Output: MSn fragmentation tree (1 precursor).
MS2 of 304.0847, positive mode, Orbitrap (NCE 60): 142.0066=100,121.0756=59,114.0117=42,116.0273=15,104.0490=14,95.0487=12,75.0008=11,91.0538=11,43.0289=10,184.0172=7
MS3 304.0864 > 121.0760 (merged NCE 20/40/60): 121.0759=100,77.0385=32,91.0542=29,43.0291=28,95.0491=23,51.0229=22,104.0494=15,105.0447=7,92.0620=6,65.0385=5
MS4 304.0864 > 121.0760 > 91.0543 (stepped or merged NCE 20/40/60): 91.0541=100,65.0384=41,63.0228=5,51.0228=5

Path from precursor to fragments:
C13H14N5O2S+ -(C6H5N3O2S)-> C7H9N2+ -(H2N2)-> C7H7+
1. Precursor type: [M+H]+
2. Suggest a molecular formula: C13H13N5O2S
3. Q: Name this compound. N-{5-[2-(2-benzylidenehydrazino)-2-oxoethyl]-1,3,4-thiadiazol-2-yl}acetamide
4. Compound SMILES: c1ccccc1C=NNC(=O)Cc1nnc(NC(C)=O)s1
